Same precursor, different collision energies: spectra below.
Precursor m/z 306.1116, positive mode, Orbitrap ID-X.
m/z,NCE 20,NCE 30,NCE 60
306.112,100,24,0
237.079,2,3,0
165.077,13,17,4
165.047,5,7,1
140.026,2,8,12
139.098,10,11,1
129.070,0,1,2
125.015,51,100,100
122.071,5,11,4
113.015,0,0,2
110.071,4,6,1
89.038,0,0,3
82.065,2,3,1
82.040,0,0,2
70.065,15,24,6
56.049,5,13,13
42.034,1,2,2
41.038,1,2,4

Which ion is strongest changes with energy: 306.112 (C14H17ClN5O+) at the low end, 125.015 (C7H6Cl+) at the high end.
Question: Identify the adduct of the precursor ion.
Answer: [M+H]+
Question: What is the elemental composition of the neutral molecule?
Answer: C14H16ClN5O
Question: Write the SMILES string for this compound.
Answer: O=C(NCc1ccc(Cl)cc1)N1CC(Cn2ccnn2)C1
